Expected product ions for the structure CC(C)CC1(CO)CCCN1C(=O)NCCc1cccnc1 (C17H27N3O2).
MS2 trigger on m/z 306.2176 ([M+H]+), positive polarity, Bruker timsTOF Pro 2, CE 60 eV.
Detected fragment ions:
S (above 30% of base peak): 93.059 [C6H7N+] 106.066 [C7H8N+] 149.072 [C8H9N2O+]
M (5-30%): 77.040 [C6H5+] 78.036 [C5H4N+] 79.055 [C6H7+] 81.071 [C6H9+] 92.050 [C6H6N+] 140.144 [C9H18N+]
W (below 5%): 84.082 [C5H10N+] 95.087 [C7H11+] 96.082 [C6H10N+] 98.097 [C6H12N+]
